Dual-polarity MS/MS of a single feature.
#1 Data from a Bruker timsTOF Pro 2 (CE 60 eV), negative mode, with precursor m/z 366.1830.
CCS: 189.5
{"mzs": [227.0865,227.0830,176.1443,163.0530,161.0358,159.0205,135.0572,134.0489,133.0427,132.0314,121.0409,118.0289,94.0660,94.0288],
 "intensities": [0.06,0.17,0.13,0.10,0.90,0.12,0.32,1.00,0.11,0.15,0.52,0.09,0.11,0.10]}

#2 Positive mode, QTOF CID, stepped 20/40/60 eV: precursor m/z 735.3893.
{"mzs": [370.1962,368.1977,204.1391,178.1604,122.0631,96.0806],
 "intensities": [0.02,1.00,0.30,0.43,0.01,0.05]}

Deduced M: 367.1903 from 366.1830 as [M-H]-, 367.1910 from 735.3893 as [2M+H]+.
Q: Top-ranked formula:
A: C21H25N3O3
Q: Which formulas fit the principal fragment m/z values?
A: from the [2M+H]+ precursor, 368.1977 C21H26N3O3+, 204.1391 C13H18NO+, 178.1604 C12H20N+, 96.0806 C6H10N+
Q: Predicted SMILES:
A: Cc1cc(C(=O)Nc2ccc3c(c2)NC(=O)CO3)c(C)n1C1CCCCC1
Q: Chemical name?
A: 1-cyclohexyl-2,5-dimethyl-N-(3-oxo-3,4-dihydro-2H-1,4-benzoxazin-6-yl)-1H-pyrrole-3-carboxamide
